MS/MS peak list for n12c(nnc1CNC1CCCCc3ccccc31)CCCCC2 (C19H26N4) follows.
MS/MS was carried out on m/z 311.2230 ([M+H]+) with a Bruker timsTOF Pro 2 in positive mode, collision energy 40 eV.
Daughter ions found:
MAJOR: m/z 167.130, 150.103, 145.102, 138.103
MODERATE: m/z 117.071, 96.057, 91.055
MINOR: m/z 143.086, 130.078, 115.055, 105.071, 96.082
